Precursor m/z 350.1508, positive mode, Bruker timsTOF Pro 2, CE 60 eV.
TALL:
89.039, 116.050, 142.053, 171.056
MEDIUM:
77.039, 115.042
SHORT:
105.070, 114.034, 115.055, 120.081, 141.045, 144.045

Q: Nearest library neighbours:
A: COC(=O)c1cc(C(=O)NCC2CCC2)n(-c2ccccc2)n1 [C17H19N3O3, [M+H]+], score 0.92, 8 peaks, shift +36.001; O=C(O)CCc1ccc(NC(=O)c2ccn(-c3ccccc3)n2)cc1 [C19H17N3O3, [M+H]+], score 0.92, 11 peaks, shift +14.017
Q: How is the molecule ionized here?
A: [M+H]+
Q: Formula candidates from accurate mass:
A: C20H19N3O3 (+2.5 ppm), C12H20F5N3O3 (+3.0 ppm), C17H23ClF3NO (+4.3 ppm), C16H25ClFNO4 (-6.0 ppm), C9H21F2N5O7 (+7.5 ppm); 65 CHNOPSFCl formulas within 10 ppm
Q: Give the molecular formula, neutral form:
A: C20H19N3O3
Q: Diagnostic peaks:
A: 77.039 = phenyl
Q: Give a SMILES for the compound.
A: COC(=O)c1cc(C(=O)Nc2c(C)cccc2C)n(-c2ccccc2)n1
Q: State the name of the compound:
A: methyl 5-[(2,6-dimethylphenyl)carbamoyl]-1-phenyl-1H-pyrazole-3-carboxylate
